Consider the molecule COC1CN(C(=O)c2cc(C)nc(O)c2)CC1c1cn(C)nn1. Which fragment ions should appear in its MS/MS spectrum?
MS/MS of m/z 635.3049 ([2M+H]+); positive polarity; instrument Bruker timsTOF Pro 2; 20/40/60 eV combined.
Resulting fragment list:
ms2 = [(100.075,3,"C5H10NO+"),(126.087,2),(126.091,3),(127.096,3),(128.073,3,"C6H10NO2+"),(136.040,5,"C7H6NO2+"),(153.100,3),(205.135,8),(258.125,3),(318.157,100)]
CCS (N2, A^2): 245.0
